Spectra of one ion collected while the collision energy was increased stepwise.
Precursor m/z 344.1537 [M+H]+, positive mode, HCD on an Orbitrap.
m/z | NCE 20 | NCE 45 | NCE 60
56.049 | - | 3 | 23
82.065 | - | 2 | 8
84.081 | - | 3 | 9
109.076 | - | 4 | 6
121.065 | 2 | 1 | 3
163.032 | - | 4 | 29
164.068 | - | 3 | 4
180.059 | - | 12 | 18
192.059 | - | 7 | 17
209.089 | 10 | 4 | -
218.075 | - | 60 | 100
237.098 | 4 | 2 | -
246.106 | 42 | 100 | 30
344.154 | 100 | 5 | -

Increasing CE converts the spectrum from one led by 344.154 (C17H22N5OS+) to one led by 218.075 (C11H12N3S+).
- Major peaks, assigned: 246.106 C13H16N3S+, 218.075 C11H12N3S+, 192.059 C9H10N3S+, 180.059 C8H10N3S+, 163.032 C8H7N2S+, 56.049 C3H6N+
- Composition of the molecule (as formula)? C17H21N5OS
- Propose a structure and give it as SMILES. CCc1nc(C2CCCCN2c2ncnc3sc(C)c(C)c23)no1
